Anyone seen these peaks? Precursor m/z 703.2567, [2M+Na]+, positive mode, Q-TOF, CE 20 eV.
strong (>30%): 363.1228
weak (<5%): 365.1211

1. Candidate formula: C18H17FN4O2
2. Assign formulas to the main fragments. 363.1228 C18H17FN4NaO2+
